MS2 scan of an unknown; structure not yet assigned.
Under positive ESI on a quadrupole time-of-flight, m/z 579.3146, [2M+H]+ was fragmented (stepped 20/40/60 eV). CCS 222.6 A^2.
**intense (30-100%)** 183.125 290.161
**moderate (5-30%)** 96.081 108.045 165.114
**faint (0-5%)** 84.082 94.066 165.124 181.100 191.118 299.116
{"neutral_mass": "289.1539", "precursor_ion": "C28H39N10O4+", "formula": "C14H19N5O2", "rdbe": "8", "groups": "amide; alcohol; piperidine", "smiles": "Cc1cc[nH]c1C(=O)N1CCCC(O)(Cn2ccnn2)C1"}
